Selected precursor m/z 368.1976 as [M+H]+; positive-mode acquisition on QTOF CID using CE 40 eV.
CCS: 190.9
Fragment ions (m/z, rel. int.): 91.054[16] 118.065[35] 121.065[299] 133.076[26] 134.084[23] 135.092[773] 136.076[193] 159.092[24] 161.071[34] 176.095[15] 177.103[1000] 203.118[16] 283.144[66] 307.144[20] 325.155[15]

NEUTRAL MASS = 367.1896
PRECURSOR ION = C21H26N3O3+
FRAGMENTS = 283.144 C17H19N2O2+; 177.103 C10H13N2O+; 161.071 C9H9N2O+; 136.076 C8H10NO+; 135.092 C8H11N2+; 121.065 C8H9O+; 118.065 C8H8N+
FORMULA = C21H25N3O3
RDBE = 11
GROUPS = amide, methoxy, primary amine, benzene ring
SMILES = COc1cccc(CC(=O)N2CCc3ccc(NC(=O)CC(C)N)cc32)c1
